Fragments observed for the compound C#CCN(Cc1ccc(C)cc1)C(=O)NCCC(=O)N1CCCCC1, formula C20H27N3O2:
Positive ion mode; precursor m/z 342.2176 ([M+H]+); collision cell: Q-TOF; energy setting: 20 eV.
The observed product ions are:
105.0706|26 160.1126|43 183.1135|100 257.1295|19 261.1967|3 342.2187|7
Ion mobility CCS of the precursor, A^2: 188.0
